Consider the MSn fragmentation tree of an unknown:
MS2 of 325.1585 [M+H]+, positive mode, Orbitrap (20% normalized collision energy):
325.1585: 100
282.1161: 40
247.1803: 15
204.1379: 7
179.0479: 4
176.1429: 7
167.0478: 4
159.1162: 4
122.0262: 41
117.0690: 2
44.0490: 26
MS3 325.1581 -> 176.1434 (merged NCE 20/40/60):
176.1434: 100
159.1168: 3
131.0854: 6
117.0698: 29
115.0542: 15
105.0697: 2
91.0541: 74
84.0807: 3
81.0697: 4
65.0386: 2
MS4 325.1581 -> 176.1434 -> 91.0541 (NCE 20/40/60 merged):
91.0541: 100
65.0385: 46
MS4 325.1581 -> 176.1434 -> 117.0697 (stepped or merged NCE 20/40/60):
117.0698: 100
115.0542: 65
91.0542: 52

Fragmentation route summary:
C16H25N2O3S+ -(C4H7NO3S)-> C12H18N+ -(C5H11N)-> C7H7+
C16H25N2O3S+ -(C4H7NO3S)-> C12H18N+ -(C3H9N)-> C9H9+
- Neutral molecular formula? C16H24N2O3S
- Annotated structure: N(C)(CC(=O)N1CCCCC(c2ccccc2)C1)S(C)(=O)=O
